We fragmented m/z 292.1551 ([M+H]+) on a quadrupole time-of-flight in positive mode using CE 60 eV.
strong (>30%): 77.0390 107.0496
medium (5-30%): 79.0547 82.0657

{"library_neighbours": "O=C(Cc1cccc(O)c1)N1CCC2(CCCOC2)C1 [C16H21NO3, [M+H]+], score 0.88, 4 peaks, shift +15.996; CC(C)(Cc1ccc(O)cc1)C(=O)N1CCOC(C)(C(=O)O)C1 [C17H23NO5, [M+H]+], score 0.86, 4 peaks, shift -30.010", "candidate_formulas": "C17H17N5 (-2.0 ppm), C16H21NO4 (+2.6 ppm), C14H23F2NOS (+3.4 ppm), C11H19F2N5O2 (-9.8 ppm); 18 CHNOPSFCl formulas within 10 ppm", "formula": "C16H21NO4", "precursor_ion": "C16H22NO4+", "smiles": "C(C(=O)O)C1CCN(C(=O)CCc2ccc(O)cc2)CC1"}
